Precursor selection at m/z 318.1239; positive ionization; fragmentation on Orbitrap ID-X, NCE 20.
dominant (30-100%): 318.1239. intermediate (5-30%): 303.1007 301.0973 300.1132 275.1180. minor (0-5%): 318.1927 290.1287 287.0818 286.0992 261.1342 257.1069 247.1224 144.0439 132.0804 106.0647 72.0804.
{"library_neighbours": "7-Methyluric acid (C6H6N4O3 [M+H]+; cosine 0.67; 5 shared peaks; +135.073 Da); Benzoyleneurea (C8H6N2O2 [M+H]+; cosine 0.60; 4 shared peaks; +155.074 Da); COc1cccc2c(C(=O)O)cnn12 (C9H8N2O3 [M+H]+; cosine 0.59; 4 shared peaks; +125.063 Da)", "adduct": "[M+H]+", "neutral_mass": "317.1164", "formula": "C19H15N3O2", "smiles": "Cn1cc(C2=C(c3cccc(N)c3)C(=O)NC2=O)c2ccccc21", "name": "CP21R7"}
